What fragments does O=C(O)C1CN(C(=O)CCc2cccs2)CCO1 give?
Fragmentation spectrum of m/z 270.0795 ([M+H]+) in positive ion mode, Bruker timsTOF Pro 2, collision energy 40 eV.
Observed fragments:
Dominant, over 30%: m/z 86.061 [C4H8NO+]	97.011 [C5H5S+]
Intermediate, 5 to 30%: m/z 132.066 [C5H10NO3+]
Minor, up to 5%: m/z 111.027 [C6H7S+]
